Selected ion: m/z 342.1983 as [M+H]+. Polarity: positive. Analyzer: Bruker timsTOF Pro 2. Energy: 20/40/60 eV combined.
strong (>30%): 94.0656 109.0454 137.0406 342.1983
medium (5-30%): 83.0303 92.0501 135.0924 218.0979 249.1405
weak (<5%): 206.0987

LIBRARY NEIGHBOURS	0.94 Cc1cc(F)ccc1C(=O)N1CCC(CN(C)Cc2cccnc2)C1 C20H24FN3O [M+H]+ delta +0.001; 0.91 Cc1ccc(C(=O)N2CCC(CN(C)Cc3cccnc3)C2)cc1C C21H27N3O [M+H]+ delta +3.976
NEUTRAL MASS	341.1903
CANDIDATE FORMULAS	C20H24FN3O (+2.0 ppm), C16H33Cl2NO2 (+6.4 ppm), C15H33ClNO3P (+6.9 ppm); 31 CHNOPSFCl formulas within 10 ppm
FORMULA	C20H24FN3O
SMILES	Cc1cc(C(=O)N2CCC(CN(C)Cc3cccnc3)C2)ccc1F
